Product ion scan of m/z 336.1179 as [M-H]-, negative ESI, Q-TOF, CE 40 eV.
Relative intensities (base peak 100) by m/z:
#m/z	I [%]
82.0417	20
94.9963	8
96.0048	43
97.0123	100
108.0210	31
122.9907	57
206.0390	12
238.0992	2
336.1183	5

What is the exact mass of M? 337.1249
Give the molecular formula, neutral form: C19H19N3OS
IHD? 12
What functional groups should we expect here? amide, benzene ring, thiophene, pyrazole
Report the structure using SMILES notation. O=C(Cc1cccs1)Nc1ccnn1C1CCCc2ccccc21
